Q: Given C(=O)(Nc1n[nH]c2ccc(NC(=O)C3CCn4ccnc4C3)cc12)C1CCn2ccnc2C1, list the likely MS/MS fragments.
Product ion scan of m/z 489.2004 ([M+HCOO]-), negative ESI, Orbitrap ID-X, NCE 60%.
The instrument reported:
strong (>30%): 174.055 147.056 [C8H7N2O-] 147.068
